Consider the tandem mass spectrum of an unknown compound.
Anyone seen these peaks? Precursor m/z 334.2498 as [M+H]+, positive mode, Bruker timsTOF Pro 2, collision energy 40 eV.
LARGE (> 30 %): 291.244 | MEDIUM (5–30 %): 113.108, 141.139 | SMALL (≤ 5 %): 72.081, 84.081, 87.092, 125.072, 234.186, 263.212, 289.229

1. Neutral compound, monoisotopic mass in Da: 333.2416
2. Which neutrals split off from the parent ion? CHNO (isocyanic acid) to 291.244
3. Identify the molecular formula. C19H31N3O2
4. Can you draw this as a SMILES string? c1ccc(OCCCN2CCCN(C(N)=O)CC2)cc1C(C)(C)C
5. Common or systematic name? 4-[3-(3-tert-butylphenoxy)propyl]-1,4-diazepane-1-carboxamide
